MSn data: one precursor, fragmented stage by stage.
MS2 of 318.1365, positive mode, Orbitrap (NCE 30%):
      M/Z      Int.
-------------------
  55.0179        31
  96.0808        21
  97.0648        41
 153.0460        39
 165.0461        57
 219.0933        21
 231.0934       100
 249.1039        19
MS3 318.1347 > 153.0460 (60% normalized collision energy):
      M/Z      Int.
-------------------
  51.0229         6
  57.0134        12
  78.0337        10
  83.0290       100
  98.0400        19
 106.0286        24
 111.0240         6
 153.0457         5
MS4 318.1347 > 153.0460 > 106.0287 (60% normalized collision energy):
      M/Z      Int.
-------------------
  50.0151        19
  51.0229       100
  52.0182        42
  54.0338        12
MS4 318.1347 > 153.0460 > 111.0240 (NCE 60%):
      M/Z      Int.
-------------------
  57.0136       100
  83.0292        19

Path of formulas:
C15H17FN5O2+ -(C8H11N3O)-> C7H6FN2O+ -(CH2FN)-> C6H4NO+
C15H17FN5O2+ -(C8H11N3O)-> C7H6FN2O+ -(CH2N2)-> C6H4FO+
adduct	[M+H]+
formula	C15H16FN5O2
smiles	OC1(Cn2ccnn2)CCN(c2nc3c(F)cccc3o2)CC1
